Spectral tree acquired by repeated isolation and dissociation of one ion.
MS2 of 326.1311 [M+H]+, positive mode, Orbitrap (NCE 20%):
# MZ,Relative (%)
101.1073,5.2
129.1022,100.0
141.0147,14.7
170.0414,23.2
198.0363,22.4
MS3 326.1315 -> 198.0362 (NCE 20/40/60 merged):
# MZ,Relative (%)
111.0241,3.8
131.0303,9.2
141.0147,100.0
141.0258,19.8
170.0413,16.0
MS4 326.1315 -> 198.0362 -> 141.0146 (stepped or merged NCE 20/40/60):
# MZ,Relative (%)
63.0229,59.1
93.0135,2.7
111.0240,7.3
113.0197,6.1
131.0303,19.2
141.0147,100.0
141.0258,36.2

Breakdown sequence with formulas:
C15H18F2N3O3+ -(C6H12N2O)-> C9H6F2NO2+ -(C2H3NO)-> C7H3F2O+
Q: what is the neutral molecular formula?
C15H17F2N3O3
SMILES:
CC1CN(C(=O)CNC(=O)c2ccc(F)cc2F)CC(=O)N1C
